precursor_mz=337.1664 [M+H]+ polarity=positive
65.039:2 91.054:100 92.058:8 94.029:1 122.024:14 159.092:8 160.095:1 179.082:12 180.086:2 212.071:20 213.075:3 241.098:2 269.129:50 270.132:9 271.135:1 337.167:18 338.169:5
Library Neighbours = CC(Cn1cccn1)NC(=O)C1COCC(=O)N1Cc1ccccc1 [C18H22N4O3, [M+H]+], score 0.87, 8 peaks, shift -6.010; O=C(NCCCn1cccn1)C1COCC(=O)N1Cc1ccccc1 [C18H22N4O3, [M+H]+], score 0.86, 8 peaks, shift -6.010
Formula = C19H20N4O2
Diagnostic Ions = 91.054 = benzyl/tropylium
Rdbe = 12
Name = 6-(benzyloxy)-N-[3-(1H-imidazol-1-yl)propyl]pyridine-3-carboxamide
Smiles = n1cc(C(=O)NCCCn2ccnc2)ccc1OCc1ccccc1
Instrument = Bruker timsTOF Pro 2
Collision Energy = stepped 20/40/60 eV
Ccs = 190.6
